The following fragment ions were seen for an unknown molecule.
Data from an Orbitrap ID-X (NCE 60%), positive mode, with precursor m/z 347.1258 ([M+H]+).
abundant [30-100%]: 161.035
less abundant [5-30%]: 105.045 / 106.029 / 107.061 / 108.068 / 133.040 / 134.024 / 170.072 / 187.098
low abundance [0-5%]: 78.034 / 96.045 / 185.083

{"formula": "C18H14N6O2", "smiles": "O=C(Nc1ccc(Nc2ncccn2)cc1)c1cn[nH]c1-c1ccco1", "name": "5-(furan-2-yl)-N-{4-[(pyrimidin-2-yl)amino]phenyl}-1H-pyrazole-4-carboxamide"}
